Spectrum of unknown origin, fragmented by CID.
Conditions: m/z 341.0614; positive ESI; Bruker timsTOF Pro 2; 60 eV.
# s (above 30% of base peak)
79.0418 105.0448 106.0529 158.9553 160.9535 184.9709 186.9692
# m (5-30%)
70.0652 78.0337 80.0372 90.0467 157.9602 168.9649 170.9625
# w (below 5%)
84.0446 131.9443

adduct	[M+H]+
precursor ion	C13H18BrN4O2+
fragments	158.9553 C4H4BrN2+; 106.0529 C6H6N2+; 79.0418 C5H5N+
diagnostic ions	70.0652 = pyrrolinium (proline/pyrrolidine immonium)
formula	C13H17BrN4O2
name	N-{1-[1-(4-bromo-1H-pyrazol-1-yl)cyclopropanecarbonyl]pyrrolidin-3-yl}acetamide
smiles	CC(=O)NC1CCN(C(=O)C2(n3cc(Br)cn3)CC2)C1
